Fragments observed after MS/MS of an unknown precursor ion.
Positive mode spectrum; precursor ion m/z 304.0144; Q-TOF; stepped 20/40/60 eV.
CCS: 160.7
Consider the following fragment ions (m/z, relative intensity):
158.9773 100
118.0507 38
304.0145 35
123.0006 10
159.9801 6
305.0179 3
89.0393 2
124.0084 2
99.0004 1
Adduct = [M+H]+
Precursor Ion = C12H12Cl2NO4+
Formula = C12H11Cl2NO4
Rdbe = 7
Smiles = O=C(Cc1c(Cl)cccc1Cl)N1CC(O)(C(=O)O)C1
Name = 1-[2-(2,6-dichlorophenyl)acetyl]-3-hydroxyazetidine-3-carboxylic acid
